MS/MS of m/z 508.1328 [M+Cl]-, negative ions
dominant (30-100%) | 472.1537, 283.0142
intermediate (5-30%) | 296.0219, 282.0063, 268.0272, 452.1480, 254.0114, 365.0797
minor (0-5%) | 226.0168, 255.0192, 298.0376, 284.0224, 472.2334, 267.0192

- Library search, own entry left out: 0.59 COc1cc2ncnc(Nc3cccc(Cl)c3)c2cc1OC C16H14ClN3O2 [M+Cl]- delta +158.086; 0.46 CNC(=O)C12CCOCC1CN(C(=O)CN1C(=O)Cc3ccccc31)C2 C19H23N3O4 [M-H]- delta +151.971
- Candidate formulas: C23H25ClFN5O3 (+0.9 ppm), C12H27ClF3N7O7 (+4.5 ppm), C24H20FN7O3 (+4.7 ppm), C17H33F5NO2PS2 (+5.0 ppm); 133 CHNOPSFCl formulas within 5 ppm
- Neutral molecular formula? C23H25ClFN5O3
- Top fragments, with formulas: 472.1537 C23H24ClFN5O3-; 452.1480 C23H23ClN5O3-; 365.0797 C19H14ClN4O2-; 282.0063 C14H5ClN3O2-
- What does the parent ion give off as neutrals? ClH (hydrogen chloride) to 472.1537
- Which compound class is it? Amino acids, peptides, and analogues
- Assigned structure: CNC(=O)CN1CCC(Oc2cc3c(Nc4cccc(Cl)c4F)ncnc3cc2OC)CC1
- Identity: Sapitinib
- Instrument: Orbitrap ID-X
- Collision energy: stepped or merged NCE 15/20/60
